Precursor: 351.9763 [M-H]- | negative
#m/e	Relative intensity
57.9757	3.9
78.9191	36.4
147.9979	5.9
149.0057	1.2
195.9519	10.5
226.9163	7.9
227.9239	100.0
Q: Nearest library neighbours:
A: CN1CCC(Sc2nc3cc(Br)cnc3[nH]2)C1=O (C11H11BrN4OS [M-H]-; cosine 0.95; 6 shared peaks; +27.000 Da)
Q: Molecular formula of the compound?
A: C13H12BrN3O2S
Q: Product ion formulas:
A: 227.9239 C6H3BrN3S-, 195.9519 C6H3BrN3-, 147.9979 C6H2N3S-, 78.9191 Br-
Q: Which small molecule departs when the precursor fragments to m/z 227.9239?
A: C7H8O2
Q: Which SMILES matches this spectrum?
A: O=C1OC(CSc2nc3ncc(Br)cc3[nH]2)CC12CC2
Q: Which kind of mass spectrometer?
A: Orbitrap ID-X
Q: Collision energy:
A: NCE 60%
